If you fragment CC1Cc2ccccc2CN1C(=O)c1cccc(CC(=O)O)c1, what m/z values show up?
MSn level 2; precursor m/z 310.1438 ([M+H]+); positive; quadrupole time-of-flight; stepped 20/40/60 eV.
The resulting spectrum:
strong, 30-100% at m/z 91.055 [C7H7+], 163.040 [C9H7O3+], 310.144 [C19H20NO3+].
medium, 5-30% at m/z 77.039 [C6H5+], 79.055 [C6H7+], 89.039 [C7H5+], 131.086 [C10H11+], 135.045 [C8H7O2+].
Collision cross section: 174.3
